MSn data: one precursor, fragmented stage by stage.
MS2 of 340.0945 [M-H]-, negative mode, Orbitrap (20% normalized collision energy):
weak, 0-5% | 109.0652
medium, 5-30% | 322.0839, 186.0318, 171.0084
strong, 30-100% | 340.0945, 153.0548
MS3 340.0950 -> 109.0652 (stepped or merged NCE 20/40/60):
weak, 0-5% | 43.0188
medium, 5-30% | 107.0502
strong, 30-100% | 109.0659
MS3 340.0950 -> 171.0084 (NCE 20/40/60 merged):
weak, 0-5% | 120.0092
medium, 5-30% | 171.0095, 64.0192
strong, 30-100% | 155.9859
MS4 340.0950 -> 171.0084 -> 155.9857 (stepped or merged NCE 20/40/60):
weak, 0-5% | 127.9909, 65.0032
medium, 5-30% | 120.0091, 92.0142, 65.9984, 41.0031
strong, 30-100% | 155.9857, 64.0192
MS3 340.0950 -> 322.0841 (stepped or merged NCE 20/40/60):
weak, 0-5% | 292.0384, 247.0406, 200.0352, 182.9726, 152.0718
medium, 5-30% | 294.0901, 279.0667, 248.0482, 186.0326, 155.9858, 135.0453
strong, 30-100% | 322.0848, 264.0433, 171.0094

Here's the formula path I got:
C16H19ClNO5- -(C9H10ClNO4)-> C7H9O-
C16H19ClNO5- -(H2O)-> C16H17ClNO4-
Formula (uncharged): C16H20ClNO5
Can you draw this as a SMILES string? COc1cc(NC(=O)C2CCCCC2C(=O)O)c(OC)cc1Cl
